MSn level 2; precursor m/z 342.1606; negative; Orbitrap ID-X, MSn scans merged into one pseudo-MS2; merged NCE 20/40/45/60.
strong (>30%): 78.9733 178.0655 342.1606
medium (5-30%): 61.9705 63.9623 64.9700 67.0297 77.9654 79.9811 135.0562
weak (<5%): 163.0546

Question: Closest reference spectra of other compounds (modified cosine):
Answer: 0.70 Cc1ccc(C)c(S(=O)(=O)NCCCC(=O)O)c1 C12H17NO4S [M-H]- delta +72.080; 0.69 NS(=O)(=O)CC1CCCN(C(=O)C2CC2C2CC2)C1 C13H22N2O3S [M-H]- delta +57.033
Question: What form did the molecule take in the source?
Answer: [M-H]-
Question: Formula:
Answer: C14H25N5O3S
Question: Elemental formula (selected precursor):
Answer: C14H24N5O3S-
Question: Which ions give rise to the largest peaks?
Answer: 178.0655 C5H12N3O2S-, 78.9733 HNO2S-, 63.9623 O2S-
Question: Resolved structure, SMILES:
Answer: CN1CCN(S(=O)(=O)NC2CC(Cn3cccn3)CC2O)CC1
